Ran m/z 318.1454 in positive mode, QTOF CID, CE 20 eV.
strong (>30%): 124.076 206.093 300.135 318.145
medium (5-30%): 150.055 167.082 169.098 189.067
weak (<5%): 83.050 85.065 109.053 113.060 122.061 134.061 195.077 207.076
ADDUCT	[M+H]+
CANDIDATE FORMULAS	C11H22F3N3O2S (-1.1 ppm), C10H25Cl2N5O2 (-1.3 ppm), C16H19N3O4 (+1.8 ppm); 41 CHNOPSFCl formulas within 10 ppm
FORMULA	C16H19N3O4
FRAGMENTS	300.135 C16H18N3O3+, 206.093 C10H12N3O2+, 169.098 C8H13N2O2+, 150.055 C8H8NO2+, 124.076 C7H10NO+
RDBE	9
GROUPS	amide; methoxy; benzene ring
SMILES	c1(C2CCOCC2)nc(CC(=O)Nc2ccccc2OC)no1
